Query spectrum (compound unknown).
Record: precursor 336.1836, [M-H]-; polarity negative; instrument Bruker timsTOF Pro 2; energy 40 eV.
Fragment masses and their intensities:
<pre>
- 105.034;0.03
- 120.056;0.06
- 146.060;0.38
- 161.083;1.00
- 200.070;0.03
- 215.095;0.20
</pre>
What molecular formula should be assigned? C19H23N5O. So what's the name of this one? 2-[benzyl(methyl)amino]-N-{1,3-dimethyl-1H-pyrazolo[3,4-b]pyridin-5-yl}propanamide. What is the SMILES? Cc1nn(C)c2ncc(NC(=O)C(C)N(C)Cc3ccccc3)cc12.
